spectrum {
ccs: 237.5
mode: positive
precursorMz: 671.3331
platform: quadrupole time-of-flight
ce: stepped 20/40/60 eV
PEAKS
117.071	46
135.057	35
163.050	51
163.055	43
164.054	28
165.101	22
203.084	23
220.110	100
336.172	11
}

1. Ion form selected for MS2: [2M+H]+
2. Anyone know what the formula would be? C20H21N3O2
3. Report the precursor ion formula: C40H43N6O4+
4. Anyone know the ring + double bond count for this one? 12
5. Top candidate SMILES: O=C(NCC(=O)N(C1CC1)C1CCc2ccccc21)c1ccccn1
6. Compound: N-cyclopropyl-N-(2,3-dihydro-1H-inden-1-yl)-2-[(pyridin-2-yl)formamido]acetamide
